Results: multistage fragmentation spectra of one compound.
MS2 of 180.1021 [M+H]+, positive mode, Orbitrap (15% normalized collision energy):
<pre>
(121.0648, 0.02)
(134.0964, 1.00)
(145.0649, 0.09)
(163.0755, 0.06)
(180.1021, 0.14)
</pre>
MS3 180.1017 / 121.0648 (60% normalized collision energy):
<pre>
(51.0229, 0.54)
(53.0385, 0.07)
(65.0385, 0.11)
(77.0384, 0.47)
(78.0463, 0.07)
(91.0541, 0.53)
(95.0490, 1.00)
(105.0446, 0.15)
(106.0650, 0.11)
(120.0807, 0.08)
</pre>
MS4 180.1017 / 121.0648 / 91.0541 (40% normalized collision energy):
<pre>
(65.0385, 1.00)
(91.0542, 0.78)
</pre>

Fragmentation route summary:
C10H14NO2+, minus C2H5NO gives C8H9O+, minus CH2O gives C7H7+
Give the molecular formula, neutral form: C10H13NO2. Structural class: Organic acids and derivatives / Carboxylic acids and derivatives. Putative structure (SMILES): Cc1cccc(CC(N)C(=O)O)c1. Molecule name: 3-Methyl-L-phenylalanine.
